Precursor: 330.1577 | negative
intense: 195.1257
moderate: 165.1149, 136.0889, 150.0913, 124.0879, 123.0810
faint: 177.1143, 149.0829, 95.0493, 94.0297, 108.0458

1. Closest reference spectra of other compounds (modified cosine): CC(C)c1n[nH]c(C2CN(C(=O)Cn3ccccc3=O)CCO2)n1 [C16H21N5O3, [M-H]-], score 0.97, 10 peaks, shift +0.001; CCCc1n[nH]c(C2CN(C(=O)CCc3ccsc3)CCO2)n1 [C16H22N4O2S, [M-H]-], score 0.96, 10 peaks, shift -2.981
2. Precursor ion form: [M-H]-
3. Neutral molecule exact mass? 331.1644
4. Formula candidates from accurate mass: C11H24F3N5OS (-1.2 ppm), C10H27Cl2N7O (-1.3 ppm), C16H21N5O3 (+1.6 ppm), C8H26ClN9OS (-6.0 ppm), C12H27ClFN3O4 (-7.4 ppm); 35 CHNOPSFCl formulas within 10 ppm
5. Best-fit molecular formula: C16H21N5O3
6. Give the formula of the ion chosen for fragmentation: C16H20N5O3-
7. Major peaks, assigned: 195.1257 C9H15N4O-, 165.1149 C8H13N4-, 136.0889 C7H10N3-, 124.0879 C6H10N3-
8. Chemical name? 1-{2-oxo-2-[2-(3-propyl-1H-1,2,4-triazol-5-yl)morpholin-4-yl]ethyl}-1,2-dihydropyridin-2-one
9. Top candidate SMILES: CCCc1n[nH]c(C2CN(C(=O)Cn3ccccc3=O)CCO2)n1
10. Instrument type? Bruker timsTOF Pro 2
11. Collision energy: 40 eV
12. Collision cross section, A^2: 178.6
